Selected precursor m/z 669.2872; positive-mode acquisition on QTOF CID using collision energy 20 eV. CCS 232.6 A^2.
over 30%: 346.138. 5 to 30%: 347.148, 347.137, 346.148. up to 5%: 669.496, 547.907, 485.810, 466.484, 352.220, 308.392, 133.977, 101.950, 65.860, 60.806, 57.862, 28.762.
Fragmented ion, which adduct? [2M+Na]+. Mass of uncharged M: 323.1481. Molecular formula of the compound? C15H21N3O5. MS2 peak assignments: 346.138 C15H21N3NaO5+. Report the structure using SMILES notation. Cn1c(=O)ccn(CC(=O)N2CCCC(CCC(=O)O)C2)c1=O. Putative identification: 3-{1-[2-(3-methyl-2,4-dioxo-1,2,3,4-tetrahydropyrimidin-1-yl)acetyl]piperidin-3-yl}propanoic acid.
